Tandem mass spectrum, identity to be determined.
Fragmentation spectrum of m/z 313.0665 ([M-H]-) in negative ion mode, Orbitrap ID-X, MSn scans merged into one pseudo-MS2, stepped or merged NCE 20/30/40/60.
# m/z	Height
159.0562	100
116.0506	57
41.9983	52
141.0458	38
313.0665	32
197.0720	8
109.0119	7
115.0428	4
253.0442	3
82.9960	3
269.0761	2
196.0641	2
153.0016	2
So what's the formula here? C16H14N2O3S
Structural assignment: O=C(O)CC(NC(=O)c1ccc2cc[nH]c2c1)c1cccs1
Which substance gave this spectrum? 3-[(1H-indol-6-yl)formamido]-3-(thiophen-2-yl)propanoic acid
